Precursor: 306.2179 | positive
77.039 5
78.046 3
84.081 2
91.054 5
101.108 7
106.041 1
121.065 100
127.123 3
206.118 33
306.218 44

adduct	[M+H]+
formula	C17H27N3O2
smiles	C1CN(C)CCN1CCNC(=O)CCc1ccc(OC)cc1
instrument	Bruker timsTOF Pro 2
collision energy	20/40/60 eV combined
ccs	170.9
